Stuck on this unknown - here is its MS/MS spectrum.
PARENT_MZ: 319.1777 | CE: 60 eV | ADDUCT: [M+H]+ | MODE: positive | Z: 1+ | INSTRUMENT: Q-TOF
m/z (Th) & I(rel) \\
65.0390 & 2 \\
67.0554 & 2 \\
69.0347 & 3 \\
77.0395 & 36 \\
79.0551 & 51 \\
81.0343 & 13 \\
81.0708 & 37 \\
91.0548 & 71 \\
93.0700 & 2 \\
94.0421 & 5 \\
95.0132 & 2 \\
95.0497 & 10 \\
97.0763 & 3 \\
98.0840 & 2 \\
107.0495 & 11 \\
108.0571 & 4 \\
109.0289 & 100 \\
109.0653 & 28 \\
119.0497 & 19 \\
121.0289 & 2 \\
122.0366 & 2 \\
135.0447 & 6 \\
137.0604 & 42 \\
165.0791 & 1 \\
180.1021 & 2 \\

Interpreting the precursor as [M+H]+ gives M = 319.1777 - 1.0073, i.e. 318.1704 Da.
Mass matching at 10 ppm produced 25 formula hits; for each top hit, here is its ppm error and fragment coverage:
C9H22N10OS +1.7 ppm, 100%
C16H22N4O3 +3.9 ppm, 100%
C10H23N8O2P +7.1 ppm, 100%
C9H19FN10O2 +8.7 ppm, 100%
Rather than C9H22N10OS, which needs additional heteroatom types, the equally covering C16H22N4O3 is selected (+3.9 ppm, RDBE 8).
Fragment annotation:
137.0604 C8H9O2+, loss of C8H14N4O
91.0548 C7H7+, loss of C9H16N4O3
81.0708 C6H9+, loss of C10H14N4O3
79.0551 C6H7+, loss of C10H16N4O3
77.0395 C6H5+, loss of C10H18N4O3
Identified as 1-[(5-methyl-1,2,4-oxadiazol-3-yl)methyl]-4-[3-(propan-2-yl)furan-2-carbonyl]piperazine (C16H22N4O3); SMILES: Cc1nc(CN2CCN(C(=O)c3occc3C(C)C)CC2)no1
Positional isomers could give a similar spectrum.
